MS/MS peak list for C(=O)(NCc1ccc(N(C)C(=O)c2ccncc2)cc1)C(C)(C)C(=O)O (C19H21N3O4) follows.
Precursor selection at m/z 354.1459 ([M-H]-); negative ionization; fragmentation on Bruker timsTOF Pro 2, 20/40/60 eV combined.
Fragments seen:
strong (>30%): 310.1560 [C18H20N3O2-] 224.0831 [C13H10N3O-]
medium (5-30%): 211.0881 [C13H11N2O-]
weak (<5%): 78.0349 [C5H4N-] 295.1336 267.1512 210.0797
